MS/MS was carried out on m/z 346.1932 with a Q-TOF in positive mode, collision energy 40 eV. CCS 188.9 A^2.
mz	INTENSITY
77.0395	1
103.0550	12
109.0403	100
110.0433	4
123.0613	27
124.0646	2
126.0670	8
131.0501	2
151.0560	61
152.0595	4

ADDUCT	[M+H]+
NEUTRAL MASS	345.1853
PRECURSOR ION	C19H25FN3O2+
FRAGMENTS	151.0560 C9H8FO+; 123.0613 C8H8F+
FORMULA	C19H24FN3O2
RDBE	9
GROUPS	amide, benzene ring, pyrazole, aryl fluoride
SMILES	CCC(CC)n1nc(C)cc1C(=O)NC1CCOc2c(F)cccc21
